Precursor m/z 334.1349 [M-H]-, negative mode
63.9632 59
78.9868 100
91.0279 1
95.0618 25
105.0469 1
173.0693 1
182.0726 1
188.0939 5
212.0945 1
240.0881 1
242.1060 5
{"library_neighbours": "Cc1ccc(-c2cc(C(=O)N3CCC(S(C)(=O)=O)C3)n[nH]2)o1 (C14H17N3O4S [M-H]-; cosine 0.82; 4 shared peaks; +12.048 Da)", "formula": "C15H21N5O2S", "fragments": "188.0939 C9H10N5-, 95.0618 C5H7N2-, 78.9868 CH3O2S-, 63.9632 O2S-", "groups": "sulfone, pyrazole", "smiles": "Cc1cc(C)n(-c2ccc(NCC3(CS(C)(=O)=O)CC3)nn2)n1", "instrument": "Bruker timsTOF Pro 2", "collision_energy": "60 eV", "ccs": "186.0"}
